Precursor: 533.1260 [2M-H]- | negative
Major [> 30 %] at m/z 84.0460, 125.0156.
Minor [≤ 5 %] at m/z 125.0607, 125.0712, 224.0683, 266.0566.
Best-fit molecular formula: C13H14ClNO3
Structure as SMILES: O=C(O)C1(C(=O)NCCc2ccccc2Cl)CC1
Which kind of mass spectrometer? Bruker timsTOF Pro 2
Energy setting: 60 eV
CCS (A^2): 222.5
